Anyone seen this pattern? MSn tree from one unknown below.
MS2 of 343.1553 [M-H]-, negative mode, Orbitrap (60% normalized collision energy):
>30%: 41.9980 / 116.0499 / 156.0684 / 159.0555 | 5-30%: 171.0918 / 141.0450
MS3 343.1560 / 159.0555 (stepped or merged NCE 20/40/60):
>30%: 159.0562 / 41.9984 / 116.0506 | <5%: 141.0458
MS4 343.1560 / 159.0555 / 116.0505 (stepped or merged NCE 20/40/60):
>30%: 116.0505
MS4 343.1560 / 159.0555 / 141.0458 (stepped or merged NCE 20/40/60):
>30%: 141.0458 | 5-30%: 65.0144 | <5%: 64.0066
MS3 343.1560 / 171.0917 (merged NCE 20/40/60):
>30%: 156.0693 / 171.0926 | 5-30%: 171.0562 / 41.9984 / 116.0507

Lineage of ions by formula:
C21H19N4O-, minus C12H12N2 gives C9H7N2O-, minus CHNO gives C8H6N-
C21H19N4O-, minus C12H12N2 gives C9H7N2O-, minus H2O gives C9H5N2-
C21H19N4O-, minus C10H8N2O gives C11H11N2-
1. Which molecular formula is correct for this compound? C21H20N4O
2. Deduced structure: Cn1nccc1-c1ccc(CCNC(=O)c2cc3ccccc3[nH]2)cc1
